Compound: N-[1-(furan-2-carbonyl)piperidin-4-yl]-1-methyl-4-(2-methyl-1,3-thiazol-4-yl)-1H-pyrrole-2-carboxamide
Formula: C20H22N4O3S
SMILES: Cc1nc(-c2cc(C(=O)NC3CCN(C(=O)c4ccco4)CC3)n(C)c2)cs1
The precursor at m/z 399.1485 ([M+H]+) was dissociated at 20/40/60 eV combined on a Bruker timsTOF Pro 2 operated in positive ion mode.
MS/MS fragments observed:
MAJOR, > 30 %: [205.0443]
MODERATE, 5–30 %: [136.0224 / 177.0491 / 179.0647 / 399.1499]
MINOR, ≤ 5 %: [95.0138 / 162.0260 / 190.0205]
